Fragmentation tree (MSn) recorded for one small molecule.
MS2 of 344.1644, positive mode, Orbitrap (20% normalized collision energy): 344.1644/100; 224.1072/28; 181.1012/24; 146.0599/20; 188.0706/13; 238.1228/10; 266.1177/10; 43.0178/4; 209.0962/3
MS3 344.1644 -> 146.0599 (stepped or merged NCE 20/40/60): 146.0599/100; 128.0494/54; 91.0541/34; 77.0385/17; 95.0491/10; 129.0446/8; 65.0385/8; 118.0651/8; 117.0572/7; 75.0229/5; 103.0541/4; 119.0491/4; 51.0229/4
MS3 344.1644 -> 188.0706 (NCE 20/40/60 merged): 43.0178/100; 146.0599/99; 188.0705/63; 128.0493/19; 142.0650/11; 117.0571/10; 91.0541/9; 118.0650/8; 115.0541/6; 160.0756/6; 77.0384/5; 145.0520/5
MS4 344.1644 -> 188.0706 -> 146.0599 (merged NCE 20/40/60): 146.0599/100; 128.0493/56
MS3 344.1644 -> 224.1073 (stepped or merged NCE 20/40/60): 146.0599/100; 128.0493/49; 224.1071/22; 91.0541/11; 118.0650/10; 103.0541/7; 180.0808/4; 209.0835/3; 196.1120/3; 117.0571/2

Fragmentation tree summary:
C23H22NO2+ -(C14H14O)-> C9H8NO+
C23H22NO2+ -(C12H12)-> C11H10NO2+ -(C2H2O)-> C9H8NO+
C23H22NO2+ -(C8H8O)-> C15H14NO+
adduct: [M+H]+
formula: C23H21NO2
smiles: CC(=O)c1cccc(NC(=O)C(C)(c2ccccc2)c2ccccc2)c1
name: N-(3-acetylphenyl)-2,2-diphenylpropanamide
